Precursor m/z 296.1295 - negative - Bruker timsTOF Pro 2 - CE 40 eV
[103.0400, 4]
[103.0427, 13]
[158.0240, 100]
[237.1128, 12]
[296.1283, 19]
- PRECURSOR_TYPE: [M-H]-
- Neutral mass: 297.1365
- Formula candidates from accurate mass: C10H21ClFN5O2 (0.0 ppm), C18H19NO3 (+1.0 ppm), C13H20ClN5O (+3.8 ppm), C11H16FN7O2 (+6.1 ppm), C12H24ClNO5 (+8.3 ppm); 27 CHNOPSFCl formulas within 10 ppm
- Based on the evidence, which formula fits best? C18H19NO3
- Structural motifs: ester, amide, methoxy, benzene ring
- Canonical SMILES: c1c(C)cc(C(=O)Nc2ccc(CC(=O)OC)cc2)cc1C
- Name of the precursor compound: methyl 2-[4-(3,5-dimethylbenzamido)phenyl]acetate
